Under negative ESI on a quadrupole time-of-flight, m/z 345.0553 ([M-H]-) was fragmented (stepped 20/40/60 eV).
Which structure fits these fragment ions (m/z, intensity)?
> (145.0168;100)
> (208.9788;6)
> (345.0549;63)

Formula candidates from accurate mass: C16H14N2O5S (+0.7 ppm), C11H21Cl2N2O4P (+2.8 ppm), C12H16ClN4O4P (+8.1 ppm); 120 CHNOPSFCl formulas within 10 ppm. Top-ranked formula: C16H14N2O5S. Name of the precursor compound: N-(2-hydroxyethyl)-1,3-dioxo-N-phenyl-2,3-dihydro-1H-isoindole-5-sulfonamide. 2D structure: O=C1NC(=O)c2cc(S(=O)(=O)N(CCO)c3ccccc3)ccc21.
